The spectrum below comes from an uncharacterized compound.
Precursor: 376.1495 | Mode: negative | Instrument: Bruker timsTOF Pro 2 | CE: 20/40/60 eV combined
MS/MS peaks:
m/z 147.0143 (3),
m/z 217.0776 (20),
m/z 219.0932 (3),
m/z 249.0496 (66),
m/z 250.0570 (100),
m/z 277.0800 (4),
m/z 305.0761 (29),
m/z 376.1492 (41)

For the [M-H]- case the neutral comes to 376.1495 + 1.0073 = 377.1568 Da.
Of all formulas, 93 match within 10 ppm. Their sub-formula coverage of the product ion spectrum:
C22H23N3OS +1.6 ppm, 100%
C21H25ClFNO2 +2.6 ppm, 100%
C12H21F2N9OS +2.6 ppm, 100%
C20H25FNO3P +3.1 ppm, 100%
C14H27N5O3S2 +3.3 ppm, 100%
The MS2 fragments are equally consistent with C22H23N3OS and with C14H27N5O3S2; C22H23N3OS is the formula (+1.6 ppm, RDBE 13).
Given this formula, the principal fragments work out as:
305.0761 C18H13N2OS-, loss of pyrrolidine (C4H9N)
277.0800 C17H13N2S-, loss of C5H9NO
250.0570 C15H10N2S-, loss of C7H12NO
249.0496 C15H9N2S-, loss of C7H13NO
217.0776 C15H9N2-, loss of C7H13NOS
Substructures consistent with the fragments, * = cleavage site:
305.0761 *C(=O)C(C)Sc1nc(-c2ccccc2)c(-c2ccccc2)[nH]1
277.0800 *C(C)Sc1nc(-c2ccccc2)c(-c2ccccc2)[nH]1
250.0570 *Sc1nc(-c2ccccc2)c(-c2ccccc2)[nH]1
249.0496 *Sc1nc(-c2ccccc2)c(-c2ccccc2)[nH]1
These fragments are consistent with 2-[(4,5-diphenyl-1H-imidazol-2-yl)sulfanyl]-1-(pyrrolidin-1-yl)propan-1-one, C22H23N3OS (CC(Sc1nc(-c2ccccc2)c(-c2ccccc2)[nH]1)C(=O)N1CCCC1).
